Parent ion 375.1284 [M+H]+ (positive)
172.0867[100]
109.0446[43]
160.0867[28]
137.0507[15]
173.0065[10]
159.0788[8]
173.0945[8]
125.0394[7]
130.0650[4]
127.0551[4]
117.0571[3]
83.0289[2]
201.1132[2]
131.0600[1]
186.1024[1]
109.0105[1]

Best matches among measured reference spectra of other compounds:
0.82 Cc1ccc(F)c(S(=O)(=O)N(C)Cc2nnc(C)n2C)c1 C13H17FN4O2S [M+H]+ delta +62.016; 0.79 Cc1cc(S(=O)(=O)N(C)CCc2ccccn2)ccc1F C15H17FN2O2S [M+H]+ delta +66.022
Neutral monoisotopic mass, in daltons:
374.1213
Formula:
C18H19FN4O2S
Molecular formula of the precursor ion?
C18H20FN4O2S+
What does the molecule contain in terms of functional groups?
sulfonamide, benzene ring, pyridine, pyrazole, aryl fluoride
Any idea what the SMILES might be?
Cc1cc(F)ccc1S(=O)(=O)NCCn1nc(-c2cccnc2)cc1C
MS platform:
Orbitrap ID-X
Which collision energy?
60% (normalized)
